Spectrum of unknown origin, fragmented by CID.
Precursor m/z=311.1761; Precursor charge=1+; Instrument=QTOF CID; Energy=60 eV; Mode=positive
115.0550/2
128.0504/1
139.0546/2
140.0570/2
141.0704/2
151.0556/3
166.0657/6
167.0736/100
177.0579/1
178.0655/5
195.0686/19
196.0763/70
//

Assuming [M+H]+, what neutral mass results? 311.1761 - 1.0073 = 310.1688 Da.
Accurate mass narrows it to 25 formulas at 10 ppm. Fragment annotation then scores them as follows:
C19H22N2O2 +2.2 ppm, 97%
C9H20F2N8O2 +3.5 ppm, 39%
C12H19FN8O +7.2 ppm, 96%
C14H20F2N6 -9.4 ppm, 49%
Fragments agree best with C19H22N2O2, which has 10 rings plus double bonds and a +2.2 ppm error.
Can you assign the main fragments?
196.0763 C13H10NO+, loss of C6H13NO
195.0686 C13H9NO+, loss of C6H14NO
178.0655 C13H8N+, loss of C6H15NO2
167.0736 C12H9N+, loss of C7H14NO2
166.0657 C12H8N+, loss of C7H15NO2
151.0556 C12H7+, loss of C7H16N2O2
Suggested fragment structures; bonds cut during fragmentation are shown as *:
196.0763 *C(=O)c1ccccc1Nc1ccccc1
195.0686 *C(=O)c1ccccc1Nc1ccccc1
167.0736 *c1ccccc1Nc1ccccc1
166.0657 *c1ccccc1Nc1ccccc1
Spectrum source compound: O=C(NCCC1CCCO1)c1ccccc1Nc1ccccc1, C19H22N2O2.
